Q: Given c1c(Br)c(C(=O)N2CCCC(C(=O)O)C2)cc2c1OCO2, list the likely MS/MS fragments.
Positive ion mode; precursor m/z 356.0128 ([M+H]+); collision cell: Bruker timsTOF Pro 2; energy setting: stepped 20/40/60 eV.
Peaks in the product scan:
[(142.9500,0.12) = C5H4Br+ | (168.9285,0.02) = C6H2BrO+ | (198.9398,0.22) = C7H4BrO2+ | (226.9344,1.00) = C8H4BrO3+ | (356.0126,0.08) = C14H15BrNO5+]
Collision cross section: 164.1
